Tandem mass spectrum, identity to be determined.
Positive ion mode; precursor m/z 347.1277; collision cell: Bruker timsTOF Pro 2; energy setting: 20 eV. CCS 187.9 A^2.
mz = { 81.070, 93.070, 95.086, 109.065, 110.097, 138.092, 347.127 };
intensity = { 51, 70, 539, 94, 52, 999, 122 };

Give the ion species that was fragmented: [M+H]+
Assigned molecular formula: C17H19ClN4O2
Which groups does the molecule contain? urea, benzene ring, pyrrolidine, aryl chloride
Inferred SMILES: O=C(NCc1nc(-c2cccc(Cl)c2)no1)N1CCC2(CCC2)C1
